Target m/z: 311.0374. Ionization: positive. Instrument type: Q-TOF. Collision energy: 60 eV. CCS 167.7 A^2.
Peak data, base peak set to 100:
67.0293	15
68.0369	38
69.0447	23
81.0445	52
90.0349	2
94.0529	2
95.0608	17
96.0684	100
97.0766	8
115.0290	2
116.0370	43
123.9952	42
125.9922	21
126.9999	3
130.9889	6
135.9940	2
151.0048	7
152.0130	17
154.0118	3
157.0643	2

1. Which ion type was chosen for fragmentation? [M+H]+
2. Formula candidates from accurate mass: C9H18Cl2FO4P (-0.8 ppm), C12H11ClN4O2S (+3.2 ppm), C7H16FO8PS (+4.4 ppm), C19H12Cl2 (-4.8 ppm), C9H6F4N4O4 (-7.7 ppm); 86 CHNOPSFCl formulas within 10 ppm
3. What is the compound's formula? C12H11ClN4O2S
4. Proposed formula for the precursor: C12H12ClN4O2S+
5. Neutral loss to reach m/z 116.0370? C5H8ClN2O2S
6. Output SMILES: CCn1cc(S(=O)(=O)Nc2cc(Cl)ccc2C#N)cn1
